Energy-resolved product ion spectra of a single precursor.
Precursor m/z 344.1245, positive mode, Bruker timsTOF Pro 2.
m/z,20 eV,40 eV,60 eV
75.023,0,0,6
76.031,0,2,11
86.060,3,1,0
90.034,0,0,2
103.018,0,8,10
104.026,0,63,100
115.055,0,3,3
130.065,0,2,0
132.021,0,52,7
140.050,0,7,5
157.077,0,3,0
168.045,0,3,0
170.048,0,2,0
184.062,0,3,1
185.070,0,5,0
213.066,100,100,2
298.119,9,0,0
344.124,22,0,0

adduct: [M+H]+
fragments: 213.066 C12H9N2O2+; 76.031 C6H4+
formula: C17H17N3O5
smiles: O=C(O)C1CN(C(=O)c2ccc(-c3nc(C4CC4)no3)cc2)CCO1
